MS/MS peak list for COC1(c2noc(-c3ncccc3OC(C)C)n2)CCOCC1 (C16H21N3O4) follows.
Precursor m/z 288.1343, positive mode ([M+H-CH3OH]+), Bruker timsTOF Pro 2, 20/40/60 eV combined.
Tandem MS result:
94.030, 0.47
112.040, 0.08
122.024, 0.22
123.056, 0.07
160.089, 0.02
172.087, 0.02
173.072, 0.02
216.078, 1.00
246.088, 0.04
258.125, 0.55
288.135, 0.19
